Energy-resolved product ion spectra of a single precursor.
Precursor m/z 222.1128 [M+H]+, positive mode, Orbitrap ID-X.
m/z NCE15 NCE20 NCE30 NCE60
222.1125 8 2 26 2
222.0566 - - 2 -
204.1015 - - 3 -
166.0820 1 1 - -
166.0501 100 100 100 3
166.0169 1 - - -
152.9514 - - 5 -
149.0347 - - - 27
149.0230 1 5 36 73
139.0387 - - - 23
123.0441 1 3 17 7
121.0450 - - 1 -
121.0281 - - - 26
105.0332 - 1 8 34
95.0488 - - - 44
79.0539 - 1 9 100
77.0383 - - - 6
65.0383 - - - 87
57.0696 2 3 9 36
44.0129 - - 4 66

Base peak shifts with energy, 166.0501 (C8H8NO3+) first, then 79.0539 (C6H7+) at the top of the ramp.
Fragment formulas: 166.0501 C8H8NO3+; 149.0230 C8H5O3+; 123.0441 C7H7O2+; 121.0281 C7H5O2+; 105.0332 C7H5O+; 95.0488 C6H7O+; 79.0539 C6H7+; 57.0696 C4H9+
Neutral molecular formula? C12H15NO3
Putative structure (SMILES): CC(C)(C)NC(=O)c1ccc(C(=O)O)cc1
